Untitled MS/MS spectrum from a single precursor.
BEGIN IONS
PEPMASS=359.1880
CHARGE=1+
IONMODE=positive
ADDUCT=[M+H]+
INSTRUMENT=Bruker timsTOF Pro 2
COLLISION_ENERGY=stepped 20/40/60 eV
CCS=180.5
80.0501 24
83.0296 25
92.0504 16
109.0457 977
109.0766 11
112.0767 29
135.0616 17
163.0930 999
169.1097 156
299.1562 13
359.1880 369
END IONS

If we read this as [M+H]+, the neutral should be 359.1880 - 1.0073 = 358.1807 Da.
How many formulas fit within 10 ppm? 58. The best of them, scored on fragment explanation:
C19H23FN4O2 +0.6 ppm, 100%
C12H23FN10S -1.3 ppm, 100%
C16H24F2N4O3 -2.6 ppm, 100%
C12H20F2N10O +4.9 ppm, 100%
C14H26N6O3S +5.6 ppm, 100%
C19H23FN4O2 or C12H23FN10S? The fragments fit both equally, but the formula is C19H23FN4O2 (+0.6 ppm, RDBE 10).
Proposed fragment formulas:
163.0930 C11H12F+, loss of C8H12N4O2
109.0457 C7H6F+, loss of C12H18N4O2; fluorobenzyl
Explained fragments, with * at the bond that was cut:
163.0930 *C1(c2cccc(F)c2)CCCC1
Identified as COC1CN(C(=O)C2(c3cccc(F)c3)CCCC2)CC1c1c[nH]nn1 (molecular formula C19H23FN4O2).
